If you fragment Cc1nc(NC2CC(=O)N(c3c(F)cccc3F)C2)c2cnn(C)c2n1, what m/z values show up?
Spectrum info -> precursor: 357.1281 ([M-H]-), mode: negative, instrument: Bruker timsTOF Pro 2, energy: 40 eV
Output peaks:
M/Z	Int. %	annotation
106.029	3
121.052	29
128.032	9	C6H4F2N-
136.021	10	C7H3FNO-
147.055	3
147.067	5	C7H7N4-
150.037	43	C8H5FNO-
162.079	100	C7H8N5-
171.055	12	C10H7N2O-
175.098	3	C9H11N4-
186.079	41	C9H8N5-
191.063	14	C10H8FN2O-
202.110	11	C10H12N5-
CCS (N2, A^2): 188.6
